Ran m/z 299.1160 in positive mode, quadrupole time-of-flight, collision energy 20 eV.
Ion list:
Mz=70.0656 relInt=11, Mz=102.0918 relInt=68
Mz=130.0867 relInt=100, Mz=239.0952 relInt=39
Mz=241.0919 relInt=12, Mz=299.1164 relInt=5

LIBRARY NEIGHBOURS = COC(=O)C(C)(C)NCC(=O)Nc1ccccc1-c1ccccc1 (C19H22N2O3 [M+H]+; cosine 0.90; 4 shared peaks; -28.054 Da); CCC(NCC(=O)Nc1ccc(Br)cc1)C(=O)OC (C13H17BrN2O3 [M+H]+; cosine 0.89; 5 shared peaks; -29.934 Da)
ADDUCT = [M+H]+
NEUTRAL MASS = 298.1084
CANDIDATE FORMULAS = C14H19ClN2O3 (+1.0 ppm), C12H15FN4O4 (+3.3 ppm), C9H20Cl2N6O (+3.9 ppm), C12H24ClO4P (-4.5 ppm), C12H15F5N2O (-5.8 ppm); 37 CHNOPSFCl formulas within 10 ppm
FORMULA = C14H19ClN2O3
RDBE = 6
SMILES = CCC(NCC(=O)Nc1ccc(C)cc1Cl)C(=O)OC
